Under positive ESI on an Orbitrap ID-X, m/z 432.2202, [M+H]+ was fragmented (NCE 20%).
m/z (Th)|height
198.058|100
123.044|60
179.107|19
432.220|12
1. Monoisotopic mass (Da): 431.2130
2. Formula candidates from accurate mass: C24H33NO4S (-0.2 ppm), C19H28F3N5O3 (-3.5 ppm), C16H32ClF2N5O4 (+4.3 ppm), C20H26F5N5 (+4.8 ppm); 51 CHNOPSFCl formulas within 5 ppm
3. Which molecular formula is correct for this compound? C24H33NO4S
4. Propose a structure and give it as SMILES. CC(C)(C)Oc1cc(CCC(C)(C)N2Cc3ccc(S(C)(=O)=O)cc3C2)ccc1O
